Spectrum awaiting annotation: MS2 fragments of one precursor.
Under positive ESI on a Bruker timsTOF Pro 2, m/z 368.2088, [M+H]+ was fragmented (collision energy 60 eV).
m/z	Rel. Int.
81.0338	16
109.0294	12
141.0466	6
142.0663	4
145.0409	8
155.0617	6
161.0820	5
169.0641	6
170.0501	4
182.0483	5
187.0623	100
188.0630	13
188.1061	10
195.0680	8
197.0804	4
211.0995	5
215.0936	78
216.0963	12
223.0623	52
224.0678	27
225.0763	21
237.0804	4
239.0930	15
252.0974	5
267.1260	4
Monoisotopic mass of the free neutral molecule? 367.2008. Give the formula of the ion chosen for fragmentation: C20H26N5O2+. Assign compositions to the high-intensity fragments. 239.0930 C13H11N4O+, 223.0623 C12H7N4O+, 215.0936 C11H11N4O+, 195.0680 C11H7N4+, 187.0623 C9H7N4O+, 145.0409 C8H5N2O+, 109.0294 C6H5O2+, 81.0338 C5H5O+. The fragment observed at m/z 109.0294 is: C6H5O2+. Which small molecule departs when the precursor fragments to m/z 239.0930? C7H15NO. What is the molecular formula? C20H25N5O2. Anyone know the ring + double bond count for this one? 11. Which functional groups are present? amide; tertiary amine; benzene ring; furan. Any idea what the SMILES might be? CCN(CC)Cc1ccc(C(=O)Nc2cccc(-c3nncn3CC)c2)o1.
